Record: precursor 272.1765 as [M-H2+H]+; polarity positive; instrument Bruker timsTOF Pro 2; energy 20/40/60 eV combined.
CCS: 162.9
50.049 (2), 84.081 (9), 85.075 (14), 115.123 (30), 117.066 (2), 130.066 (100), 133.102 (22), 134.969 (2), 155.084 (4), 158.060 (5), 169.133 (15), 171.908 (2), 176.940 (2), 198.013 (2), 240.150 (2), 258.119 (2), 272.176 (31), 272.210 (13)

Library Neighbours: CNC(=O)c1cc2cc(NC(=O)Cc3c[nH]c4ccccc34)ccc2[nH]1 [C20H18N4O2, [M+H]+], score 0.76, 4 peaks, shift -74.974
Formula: C16H23N3O
Precursor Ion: C16H22N3O+
Fragments: 169.133 C9H17N2O+; 158.060 C10H8NO+; 130.066 C9H8N+; 115.123 C6H15N2+; 85.075 C4H9N2+; 84.081 C5H10N+
Name: methyl({[1-(1,2,3,4-tetrahydroisoquinoline-3-carbonyl)pyrrolidin-3-yl]methyl})amine
Smiles: CNCC1CCN(C(=O)C2Cc3ccccc3CN2)C1
